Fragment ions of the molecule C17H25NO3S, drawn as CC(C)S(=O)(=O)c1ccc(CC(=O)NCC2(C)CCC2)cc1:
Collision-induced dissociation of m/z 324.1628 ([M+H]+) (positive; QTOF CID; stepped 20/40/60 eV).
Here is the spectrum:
67.0542 2
77.0391 5
83.0860 8
91.0547 33
100.1130 14
107.0495 9
111.0271 8
122.0194 3
139.0221 100
155.0172 2
165.0017 6
182.0278 64
184.0233 4
200.0382 41
242.0850 25
282.1163 16
324.1634 65
CCS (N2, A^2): 185.4
